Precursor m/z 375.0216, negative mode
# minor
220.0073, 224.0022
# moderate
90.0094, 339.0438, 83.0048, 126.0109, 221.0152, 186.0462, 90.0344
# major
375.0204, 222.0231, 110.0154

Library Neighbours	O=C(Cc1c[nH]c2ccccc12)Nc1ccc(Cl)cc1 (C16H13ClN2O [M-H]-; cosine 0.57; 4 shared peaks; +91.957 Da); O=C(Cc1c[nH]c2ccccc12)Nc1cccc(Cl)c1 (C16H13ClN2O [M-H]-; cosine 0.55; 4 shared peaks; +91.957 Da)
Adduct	[M-H]-
Formula	C17H11Cl2FN4O
Fragments	339.0438 C17H9ClFN4O-; 222.0231 C10H6ClFN3-; 110.0154 C4HFN3-; 90.0344 C6H4N-; 90.0094 C4N3-
Smiles	O=C(Nc1ccccc1Cl)c1ccc(Nc2nc(Cl)ncc2F)cc1
Instrument	Orbitrap ID-X, MSn scans merged into one pseudo-MS2
Collision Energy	stepped or merged NCE 20/40/45/60
